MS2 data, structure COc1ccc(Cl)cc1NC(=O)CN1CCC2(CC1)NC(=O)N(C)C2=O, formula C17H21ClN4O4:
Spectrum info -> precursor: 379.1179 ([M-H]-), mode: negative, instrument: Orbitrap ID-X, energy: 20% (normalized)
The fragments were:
INTENSE [> 30 %]: 142.0058; 379.1179
MODERATE [5–30 %]: 156.0215
FAINT [≤ 5 %]: 176.9583; 194.0933; 311.0609; 321.0389; 341.0074
